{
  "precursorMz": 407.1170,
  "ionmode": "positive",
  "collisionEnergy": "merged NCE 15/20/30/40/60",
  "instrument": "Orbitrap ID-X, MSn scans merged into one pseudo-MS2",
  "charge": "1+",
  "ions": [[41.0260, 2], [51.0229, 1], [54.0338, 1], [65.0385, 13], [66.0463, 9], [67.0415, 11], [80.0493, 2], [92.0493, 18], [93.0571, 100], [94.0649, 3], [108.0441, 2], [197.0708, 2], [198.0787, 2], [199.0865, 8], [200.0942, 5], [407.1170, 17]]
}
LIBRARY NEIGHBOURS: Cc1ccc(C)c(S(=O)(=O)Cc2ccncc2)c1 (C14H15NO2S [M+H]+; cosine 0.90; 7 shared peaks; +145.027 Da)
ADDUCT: [M+H]+
CANDIDATE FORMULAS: C12H22Cl2F2N6O3 (-0.3 ppm), C21H18N4O3S (-0.6 ppm), C18H16F2N4O5 (+2.1 ppm), C15H24Cl2N6OS (-3.0 ppm), C18H19FN4O4S (-3.4 ppm); 96 CHNOPSFCl formulas within 5 ppm
FORMULA: C21H18N4O3S
GROUPS: aniline nitrogen, sulfonamide, benzene ring, pyridine, pyrazole
NAME: 1-phenyl-N-{4-[(pyridin-4-yl)methoxy]phenyl}-1H-pyrazole-4-sulfonamide
SMILES: O=S(=O)(Nc1ccc(OCc2ccncc2)cc1)c1cnn(-c2ccccc2)c1
